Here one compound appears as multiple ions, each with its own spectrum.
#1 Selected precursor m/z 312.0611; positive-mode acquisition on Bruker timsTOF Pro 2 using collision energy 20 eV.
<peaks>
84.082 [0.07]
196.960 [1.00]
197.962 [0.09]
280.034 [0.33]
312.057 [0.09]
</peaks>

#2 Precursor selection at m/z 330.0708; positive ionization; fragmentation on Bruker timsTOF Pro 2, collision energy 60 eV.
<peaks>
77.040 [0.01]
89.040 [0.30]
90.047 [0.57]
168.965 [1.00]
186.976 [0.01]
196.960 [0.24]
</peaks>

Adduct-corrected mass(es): 329.0644 from 312.0611 as [M+H-H2O]+, 329.0635 from 330.0708 as [M+H]+.
Question: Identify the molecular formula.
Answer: C14H20BrNO3
Question: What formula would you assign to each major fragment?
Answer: from the [M+H-H2O]+ precursor, 280.034 C13H15BrNO+; 196.960 C8H6BrO+; 84.082 C5H10N+
Question: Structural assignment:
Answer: COCCC(C)(O)CNC(=O)c1ccc(Br)c(C)c1
